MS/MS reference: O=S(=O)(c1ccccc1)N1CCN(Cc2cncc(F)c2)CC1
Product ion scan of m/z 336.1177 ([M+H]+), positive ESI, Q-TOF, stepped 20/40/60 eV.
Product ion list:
#1 {83.0297, 0.12}
#2 {83.0609, 0.20}
#3 {84.0684, 0.13}
#4 {110.0403, 0.89}
#5 {112.0560, 1.00}
#6 {153.0827, 0.96}
#7 {225.0695, 0.60}
#8 {336.1177, 0.56}
Collision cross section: 174.9
